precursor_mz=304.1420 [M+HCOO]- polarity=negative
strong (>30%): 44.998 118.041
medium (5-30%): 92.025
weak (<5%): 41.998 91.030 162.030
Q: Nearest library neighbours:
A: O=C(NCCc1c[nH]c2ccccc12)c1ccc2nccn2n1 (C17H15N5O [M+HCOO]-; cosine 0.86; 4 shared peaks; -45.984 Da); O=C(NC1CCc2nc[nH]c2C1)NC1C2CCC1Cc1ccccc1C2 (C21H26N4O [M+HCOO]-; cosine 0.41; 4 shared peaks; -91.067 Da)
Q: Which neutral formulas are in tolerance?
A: C13H17N5O (+1.9 ppm), C10H18FN5O2 (-2.5 ppm), C11H22N3O2P (-4.5 ppm); 4 CHNOPSFCl formulas within 5 ppm
Q: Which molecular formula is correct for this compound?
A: C13H17N5O
Q: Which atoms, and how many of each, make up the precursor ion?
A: C14H18N5O3-
Q: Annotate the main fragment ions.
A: 118.041 C6H4N3-
Q: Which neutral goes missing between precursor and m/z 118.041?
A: C8H14N2O3
Q: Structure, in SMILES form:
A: CC1NCCCC1NC(=O)c1cnc2nccn2c1
Q: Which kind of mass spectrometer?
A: Orbitrap ID-X
Q: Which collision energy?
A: 60% (normalized)
